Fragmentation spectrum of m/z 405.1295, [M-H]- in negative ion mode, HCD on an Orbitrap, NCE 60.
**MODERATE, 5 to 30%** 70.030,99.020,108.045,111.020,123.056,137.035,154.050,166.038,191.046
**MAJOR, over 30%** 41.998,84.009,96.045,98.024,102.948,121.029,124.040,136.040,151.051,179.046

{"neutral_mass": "406.1376", "candidate_formulas": "C28H19FO2 (-0.3 ppm), C19H21F2N4O2P (-0.6 ppm), C19H22N2O8 (-2.1 ppm), C15H30Cl2FN2O3P (+3.1 ppm), C13H27ClN2O10 (+3.3 ppm); 86 CHNOPSFCl formulas within 5 ppm", "formula": "C19H22N2O8", "fragments": "124.040 C6H6NO2-; 121.029 C7H5O2-; 41.998 CNO-", "diagnostic_ions": "41.998 = cyanate", "class": "Benzenoids > Benzene and substituted derivatives > Benzoic acids and derivatives", "groups": "ester; lactam; alcohol; benzene ring; piperazine", "smiles": "C=C1CCOC2(C(O)C(C)(O)COC(=O)c3ccccc3)NC(=O)C1(O)NC2=O", "name": "Bicyclomycin benzoate"}
